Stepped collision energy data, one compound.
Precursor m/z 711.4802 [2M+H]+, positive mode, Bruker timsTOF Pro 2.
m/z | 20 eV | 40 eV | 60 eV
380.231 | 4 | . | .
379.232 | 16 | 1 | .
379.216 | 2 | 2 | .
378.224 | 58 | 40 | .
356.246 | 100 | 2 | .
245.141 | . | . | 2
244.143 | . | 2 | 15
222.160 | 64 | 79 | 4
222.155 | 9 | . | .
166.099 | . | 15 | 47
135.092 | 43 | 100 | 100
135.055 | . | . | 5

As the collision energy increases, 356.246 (C20H30N5O+) gives way to 135.092 (C8H11N2+) as the dominant ion.
Main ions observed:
356.246 C20H30N5O+; 244.143 C14H18N3O+; 222.160 C12H20N3O+; 166.099 C8H12N3O+; 135.092 C8H11N2+
What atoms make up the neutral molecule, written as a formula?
C20H29N5O
Can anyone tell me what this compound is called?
1-tert-butyl-5-cyclopropyl-N-methyl-N-(1-methyl-4,5,6,7-tetrahydro-1H-indazol-4-yl)-1H-pyrazole-3-carboxamide
Give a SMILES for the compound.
CN(C(=O)c1cc(C2CC2)n(C(C)(C)C)n1)C1CCCc2c1cnn2C
